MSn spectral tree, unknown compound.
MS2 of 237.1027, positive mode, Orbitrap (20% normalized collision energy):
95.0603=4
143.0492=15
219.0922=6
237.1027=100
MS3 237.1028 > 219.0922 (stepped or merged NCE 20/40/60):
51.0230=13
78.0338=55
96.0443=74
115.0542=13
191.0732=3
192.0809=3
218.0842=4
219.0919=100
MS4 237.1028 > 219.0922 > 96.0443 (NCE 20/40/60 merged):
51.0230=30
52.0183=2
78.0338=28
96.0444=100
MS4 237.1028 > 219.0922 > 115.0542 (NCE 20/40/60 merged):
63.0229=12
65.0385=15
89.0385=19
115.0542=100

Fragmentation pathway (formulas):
C15H13N2O+ -(H2O)-> C15H11N2+ -(C6H4N2)-> C9H7+
Adduct	[M+H]+
Formula	C15H12N2O
Class	Imidazopyridinones
Smiles	c1ccc2c(c1)CC1(C2)C(=O)N=C2C=CC=CN21
